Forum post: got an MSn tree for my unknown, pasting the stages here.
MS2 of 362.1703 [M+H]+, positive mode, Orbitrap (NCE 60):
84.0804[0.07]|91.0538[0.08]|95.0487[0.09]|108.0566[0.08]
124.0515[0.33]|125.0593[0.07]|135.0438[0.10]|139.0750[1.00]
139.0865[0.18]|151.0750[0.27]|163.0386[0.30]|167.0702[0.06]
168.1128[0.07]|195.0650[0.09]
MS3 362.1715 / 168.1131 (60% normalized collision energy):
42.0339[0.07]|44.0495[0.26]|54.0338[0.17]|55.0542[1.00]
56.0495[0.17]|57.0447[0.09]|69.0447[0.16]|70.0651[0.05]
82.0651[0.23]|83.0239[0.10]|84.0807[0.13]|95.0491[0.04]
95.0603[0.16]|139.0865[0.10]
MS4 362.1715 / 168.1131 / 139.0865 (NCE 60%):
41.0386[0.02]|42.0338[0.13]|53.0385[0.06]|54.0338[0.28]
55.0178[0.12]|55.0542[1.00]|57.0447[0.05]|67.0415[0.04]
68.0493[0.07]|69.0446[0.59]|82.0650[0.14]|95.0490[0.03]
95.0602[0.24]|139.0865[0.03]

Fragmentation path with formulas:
C18H24N3O5+, minus C10H10O4 gives C8H14N3O+, minus CH3N gives C7H11N2O+
formula	C18H23N3O5
smiles	COc1cc(OC)cc(C(C(=O)O)N2CCCC(c3nc(C)no3)C2)c1
